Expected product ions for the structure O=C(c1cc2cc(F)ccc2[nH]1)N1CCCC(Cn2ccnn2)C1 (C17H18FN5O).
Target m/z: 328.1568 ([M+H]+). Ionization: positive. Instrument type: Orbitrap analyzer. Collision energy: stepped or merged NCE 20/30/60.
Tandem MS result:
| 44.0495 | 105 |
| 56.0495 | 34 |
| 81.0698 | 41 |
| 84.0807 | 34 |
| 96.0807 | 44 |
| 98.0964 | 197 |
| 107.0292 | 140 |
| 134.0401 | 177 |
| 148.0557 | 363 |
| 152.0507 | 124 |
| 162.0350 | 999 |
| 167.1292 | 615 |
| 193.1085 | 158 |
| 203.0617 | 40 |
| 259.1243 | 370 |
| 328.1571 | 53 |
